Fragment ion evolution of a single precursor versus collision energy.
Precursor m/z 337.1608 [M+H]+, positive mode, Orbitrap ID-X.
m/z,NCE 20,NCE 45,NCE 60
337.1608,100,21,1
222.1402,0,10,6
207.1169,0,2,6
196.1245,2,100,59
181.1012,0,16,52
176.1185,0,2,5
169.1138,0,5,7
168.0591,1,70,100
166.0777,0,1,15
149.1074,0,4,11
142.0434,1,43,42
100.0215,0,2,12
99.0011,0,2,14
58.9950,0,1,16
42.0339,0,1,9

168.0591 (C7H10N3S+) becomes the base peak at high energy, while 337.1608 (C15H22FN6S+) holds that role at low energy.
{"formula": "C15H21FN6S", "smiles": "Cc1nnc(N2CCN(c3ncnc(C(C)(C)C)c3F)CC2)s1"}
